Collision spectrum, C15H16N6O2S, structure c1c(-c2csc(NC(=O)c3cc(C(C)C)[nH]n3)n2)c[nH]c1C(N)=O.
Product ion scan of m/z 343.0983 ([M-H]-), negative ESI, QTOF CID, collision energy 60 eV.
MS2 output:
109.0777 (100) 157.0280 (75) 162.9978 (73) 135.0020 (42) 177.0777 (41) 190.0080 (40) 137.0177 (40) 122.0062 (23) 129.0330 (21) 162.0128 (21) 180.0246 (20) 135.9861 (19) 130.0172 (17) 110.0063 (12) 94.0545 (12) 91.0304 (12) 93.0465 (7) 109.0401 (7) 146.0353 (6) 119.0280 (6)
CCS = 191.9
